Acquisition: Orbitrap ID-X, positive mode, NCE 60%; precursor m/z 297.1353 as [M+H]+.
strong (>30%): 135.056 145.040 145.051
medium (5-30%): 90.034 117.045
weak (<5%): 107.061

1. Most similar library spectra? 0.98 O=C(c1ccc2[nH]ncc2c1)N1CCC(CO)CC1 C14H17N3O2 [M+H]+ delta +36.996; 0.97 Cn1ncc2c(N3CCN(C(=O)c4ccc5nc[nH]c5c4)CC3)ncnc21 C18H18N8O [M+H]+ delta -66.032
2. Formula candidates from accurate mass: C8H18ClFN8O (+1.4 ppm), C16H16N4O2 (+2.4 ppm), C16H24OS2 (+3.9 ppm); 15 CHNOPSFCl formulas within 5 ppm
3. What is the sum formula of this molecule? C16H16N4O2
4. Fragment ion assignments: 145.040 C8H5N2O+; 135.056 C7H7N2O+; 117.045 C7H5N2+; 90.034 C6H4N+
5. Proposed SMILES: Cc1cc(C2CCCN2C(=O)c2ccc3[nH]ncc3c2)no1
